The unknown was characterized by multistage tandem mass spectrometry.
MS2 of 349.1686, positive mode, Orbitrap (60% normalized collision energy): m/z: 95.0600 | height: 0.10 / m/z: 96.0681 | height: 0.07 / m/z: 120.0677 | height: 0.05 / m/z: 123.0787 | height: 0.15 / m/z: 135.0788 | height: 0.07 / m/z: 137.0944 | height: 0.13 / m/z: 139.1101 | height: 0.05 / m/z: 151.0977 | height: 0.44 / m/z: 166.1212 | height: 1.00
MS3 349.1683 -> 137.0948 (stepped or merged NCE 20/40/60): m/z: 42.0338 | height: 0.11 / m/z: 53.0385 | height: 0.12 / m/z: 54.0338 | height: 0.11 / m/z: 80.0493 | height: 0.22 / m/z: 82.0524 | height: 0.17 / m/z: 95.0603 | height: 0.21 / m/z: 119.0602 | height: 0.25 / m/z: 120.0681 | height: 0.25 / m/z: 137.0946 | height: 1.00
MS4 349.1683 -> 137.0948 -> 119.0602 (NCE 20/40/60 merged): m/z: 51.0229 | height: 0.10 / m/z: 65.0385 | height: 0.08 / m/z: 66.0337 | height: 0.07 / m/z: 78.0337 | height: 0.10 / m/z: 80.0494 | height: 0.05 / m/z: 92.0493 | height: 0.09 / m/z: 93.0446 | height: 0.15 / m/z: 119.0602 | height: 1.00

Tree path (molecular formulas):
C17H25N4O2S+ -(C10H14NO2S)-> C7H11N3+ -(H4N)-> C7H7N2+
1. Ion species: [M+H]+
2. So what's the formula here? C17H24N4O2S
3. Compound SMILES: Cc1cc(C)c(S(=O)(=O)Nc2c(C)nc(N(C)C)nc2C)cc1C
